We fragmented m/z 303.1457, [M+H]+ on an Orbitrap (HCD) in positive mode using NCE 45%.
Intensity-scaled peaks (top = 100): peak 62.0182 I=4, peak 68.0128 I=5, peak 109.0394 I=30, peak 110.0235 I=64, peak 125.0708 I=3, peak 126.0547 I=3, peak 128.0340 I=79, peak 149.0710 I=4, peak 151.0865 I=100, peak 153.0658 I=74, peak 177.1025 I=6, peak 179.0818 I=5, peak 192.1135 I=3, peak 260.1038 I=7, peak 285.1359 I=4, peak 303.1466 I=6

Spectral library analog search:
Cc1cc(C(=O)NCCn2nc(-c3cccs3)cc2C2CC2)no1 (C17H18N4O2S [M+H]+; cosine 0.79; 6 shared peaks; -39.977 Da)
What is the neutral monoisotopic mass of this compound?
302.1379
Proposed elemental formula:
C15H18N4O3
Precursor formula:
C15H19N4O3+
Which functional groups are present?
amide, methoxy, pyridine, piperazine
Which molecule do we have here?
1-(4-methoxypyridin-2-yl)-4-(5-methyl-1,3-oxazole-4-carbonyl)piperazine
Which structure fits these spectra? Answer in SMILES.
c1cnc(N2CCN(C(=O)c3ncoc3C)CC2)cc1OC
